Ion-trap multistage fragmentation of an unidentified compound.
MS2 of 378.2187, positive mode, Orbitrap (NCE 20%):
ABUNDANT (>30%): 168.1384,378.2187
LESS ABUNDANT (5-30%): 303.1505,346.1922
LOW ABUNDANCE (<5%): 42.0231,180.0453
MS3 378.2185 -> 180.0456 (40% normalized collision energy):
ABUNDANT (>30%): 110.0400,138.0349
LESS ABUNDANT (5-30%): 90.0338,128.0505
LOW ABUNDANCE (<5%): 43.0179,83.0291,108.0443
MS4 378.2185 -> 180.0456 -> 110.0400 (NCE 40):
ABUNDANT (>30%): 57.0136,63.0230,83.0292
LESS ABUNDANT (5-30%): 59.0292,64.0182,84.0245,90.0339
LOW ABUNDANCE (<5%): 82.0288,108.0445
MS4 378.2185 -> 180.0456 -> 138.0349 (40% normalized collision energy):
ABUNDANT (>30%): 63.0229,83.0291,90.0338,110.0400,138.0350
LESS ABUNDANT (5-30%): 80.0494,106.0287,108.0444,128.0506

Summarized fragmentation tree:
C20H29FN3O3+ -(C11H22N2O)-> C9H7FNO2+ -(C3H2O2)-> C6H5FN+
C20H29FN3O3+ -(C11H22N2O)-> C9H7FNO2+ -(C2H2O)-> C7H5FNO+
- What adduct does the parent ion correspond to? [M+H]+
- MolecularFormula: C20H28FN3O3
- Structure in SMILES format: C(=O)(c1ccc(NC(C)=O)c(F)c1)N(C)C1CC2CCC(C1)N2CCOC
